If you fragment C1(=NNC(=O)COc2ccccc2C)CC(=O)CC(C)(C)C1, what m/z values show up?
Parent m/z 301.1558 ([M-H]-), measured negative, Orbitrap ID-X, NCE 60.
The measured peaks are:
over 30%: 107.0496 [C7H7O-]
5 to 30%: 137.0964 / 123.0809 [C8H11O-]
